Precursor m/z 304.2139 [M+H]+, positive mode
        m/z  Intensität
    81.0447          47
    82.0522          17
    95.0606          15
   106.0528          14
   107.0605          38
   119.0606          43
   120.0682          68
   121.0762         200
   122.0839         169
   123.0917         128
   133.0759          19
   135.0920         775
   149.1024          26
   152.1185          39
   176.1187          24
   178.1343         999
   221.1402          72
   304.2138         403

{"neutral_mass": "303.2059", "formula": "C16H25N5O", "fragments": "178.1343 C10H16N3+; 135.0920 C8H11N2+; 123.0917 C7H11N2+; 122.0839 C7H10N2+; 121.0762 C7H9N2+; 120.0682 C7H8N2+; 119.0606 C7H7N2+; 81.0447 C4H5N2+", "smiles": "CCCCc1noc(C(C)NCC2CCCn3ccnc32)n1", "instrument": "Bruker timsTOF Pro 2", "collision_energy": "stepped 20/40/60 eV", "ccs": "173.8"}
